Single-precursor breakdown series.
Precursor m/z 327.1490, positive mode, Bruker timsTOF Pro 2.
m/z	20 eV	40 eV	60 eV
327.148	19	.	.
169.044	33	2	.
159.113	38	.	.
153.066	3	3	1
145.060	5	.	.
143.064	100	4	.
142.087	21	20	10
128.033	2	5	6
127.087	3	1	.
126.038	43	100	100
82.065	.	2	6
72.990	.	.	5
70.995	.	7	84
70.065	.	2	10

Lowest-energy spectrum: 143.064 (C6H11N2S+) on top. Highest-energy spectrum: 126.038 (C6H8NS+) on top.
Q: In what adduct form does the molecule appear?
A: [M+H]+
Q: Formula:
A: C14H22N4O3S
Q: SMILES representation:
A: CCc1nc(CNC(=O)NC2CCCN(C(=O)OC)C2)cs1
